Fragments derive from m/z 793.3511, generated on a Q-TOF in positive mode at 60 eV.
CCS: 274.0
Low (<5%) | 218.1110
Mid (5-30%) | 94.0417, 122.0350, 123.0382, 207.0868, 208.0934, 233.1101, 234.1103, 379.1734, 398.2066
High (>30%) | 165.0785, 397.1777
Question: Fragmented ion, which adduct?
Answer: [2M+H]+
Question: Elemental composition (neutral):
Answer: C20H21FN6O2
Question: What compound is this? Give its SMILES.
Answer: c1(C)c(C2COCCN2C(=O)c2nccnc2N)c(C)nn1-c1ccccc1F
